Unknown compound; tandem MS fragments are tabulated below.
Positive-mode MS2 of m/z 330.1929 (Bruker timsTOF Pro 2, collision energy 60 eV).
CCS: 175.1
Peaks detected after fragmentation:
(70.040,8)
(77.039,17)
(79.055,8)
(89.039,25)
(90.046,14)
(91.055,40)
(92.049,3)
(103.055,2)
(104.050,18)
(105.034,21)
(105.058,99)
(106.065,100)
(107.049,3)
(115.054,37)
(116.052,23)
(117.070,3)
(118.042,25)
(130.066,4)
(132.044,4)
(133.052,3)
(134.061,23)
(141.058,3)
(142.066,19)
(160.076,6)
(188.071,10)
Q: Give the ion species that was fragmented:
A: [M+H]+
Q: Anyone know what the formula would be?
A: C17H23N5O2
Q: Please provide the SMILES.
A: CCC(C)NC(=O)c1ccc(CNC(=O)CCn2cncn2)cc1
